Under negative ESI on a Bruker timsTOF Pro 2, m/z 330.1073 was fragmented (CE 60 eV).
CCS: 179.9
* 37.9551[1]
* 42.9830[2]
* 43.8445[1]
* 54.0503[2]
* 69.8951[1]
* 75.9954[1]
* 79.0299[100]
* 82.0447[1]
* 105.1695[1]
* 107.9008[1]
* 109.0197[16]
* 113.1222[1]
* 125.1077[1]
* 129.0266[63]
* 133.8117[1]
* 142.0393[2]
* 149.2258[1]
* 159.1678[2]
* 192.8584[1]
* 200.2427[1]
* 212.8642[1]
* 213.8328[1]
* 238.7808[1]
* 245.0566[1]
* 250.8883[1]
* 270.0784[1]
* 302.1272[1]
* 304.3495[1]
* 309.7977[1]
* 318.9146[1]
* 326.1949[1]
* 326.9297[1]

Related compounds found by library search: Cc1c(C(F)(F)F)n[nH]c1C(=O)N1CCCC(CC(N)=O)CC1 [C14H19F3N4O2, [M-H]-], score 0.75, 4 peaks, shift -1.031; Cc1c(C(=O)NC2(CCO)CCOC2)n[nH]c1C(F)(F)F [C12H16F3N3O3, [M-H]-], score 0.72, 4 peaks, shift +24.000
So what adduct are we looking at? [M-H]-
Which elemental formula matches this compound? C14H16F3N3O3
For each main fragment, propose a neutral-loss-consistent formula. 129.0266 C5H3F2N2-; 109.0197 C5H2FN2-; 79.0299 C4H3N2-
Proposed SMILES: C(F)(F)(F)c1n[nH]c(C(=O)NC2CC3CC(C(=O)O)CC32)c1C
